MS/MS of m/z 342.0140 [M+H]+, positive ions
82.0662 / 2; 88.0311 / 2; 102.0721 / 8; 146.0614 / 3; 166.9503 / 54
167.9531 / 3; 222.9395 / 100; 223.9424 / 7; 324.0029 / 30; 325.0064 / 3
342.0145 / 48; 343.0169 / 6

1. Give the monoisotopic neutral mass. 341.0063
2. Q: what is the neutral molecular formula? C14H13BrFNO3
3. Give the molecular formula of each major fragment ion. 324.0029 C14H12BrFNO2+, 146.0614 C6H9FNO2+, 102.0721 C5H9FN+
4. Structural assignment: O=C(c1cc2cc(Br)ccc2o1)N1CC(F)CC1CO
5. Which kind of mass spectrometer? Bruker timsTOF Pro 2
6. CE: stepped 20/40/60 eV
7. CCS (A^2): 168.2
